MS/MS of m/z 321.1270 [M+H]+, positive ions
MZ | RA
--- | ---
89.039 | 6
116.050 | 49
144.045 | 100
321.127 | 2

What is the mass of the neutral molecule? 320.1195. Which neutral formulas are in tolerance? C16H20N2O3S (+0.8 ppm), C11H21ClN6OS (+3.5 ppm), C16H17FN2O4 (+7.8 ppm), C12H22ClN4O2P (+8.9 ppm); 55 CHNOPSFCl formulas within 10 ppm. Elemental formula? C16H20N2O3S. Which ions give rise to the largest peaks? 144.045 C9H6NO+; 116.050 C8H6N+. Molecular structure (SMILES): CN(C(=O)c1ccc2[nH]ccc2c1)C1CCCC1S(C)(=O)=O. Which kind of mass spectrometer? Bruker timsTOF Pro 2. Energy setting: stepped 20/40/60 eV. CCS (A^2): 170.1.
